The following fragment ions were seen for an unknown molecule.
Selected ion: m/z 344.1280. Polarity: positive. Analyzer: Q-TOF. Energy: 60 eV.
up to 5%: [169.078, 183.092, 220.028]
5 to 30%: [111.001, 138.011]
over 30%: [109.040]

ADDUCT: [M+H]+
FORMULA: C17H18ClN5O
SMILES: c1(Cl)ccccc1-n1ncc(NC(=O)c2ccnn2C)c1C(C)C
